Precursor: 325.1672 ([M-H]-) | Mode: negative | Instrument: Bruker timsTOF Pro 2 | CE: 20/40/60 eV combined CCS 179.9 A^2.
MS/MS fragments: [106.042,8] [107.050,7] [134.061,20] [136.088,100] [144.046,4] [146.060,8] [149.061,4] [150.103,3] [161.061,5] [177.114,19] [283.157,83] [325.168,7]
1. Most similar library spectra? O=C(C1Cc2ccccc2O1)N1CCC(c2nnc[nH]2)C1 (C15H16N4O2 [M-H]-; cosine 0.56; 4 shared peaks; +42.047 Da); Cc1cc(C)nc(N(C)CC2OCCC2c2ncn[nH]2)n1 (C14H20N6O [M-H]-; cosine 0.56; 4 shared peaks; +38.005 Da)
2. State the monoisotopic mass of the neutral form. 326.1743
3. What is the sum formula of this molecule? C18H22N4O2
4. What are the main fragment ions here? 283.157 C16H19N4O-, 177.114 C9H13N4-, 161.061 C10H9O2-, 146.060 C9H8NO-, 136.088 C7H10N3-, 134.061 C8H8NO-, 107.050 C7H7O-, 106.042 C5H4N3-
5. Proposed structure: C(CN1Cc2ccccc2OCC1=O)Nc1ccnc(C(C)C)n1
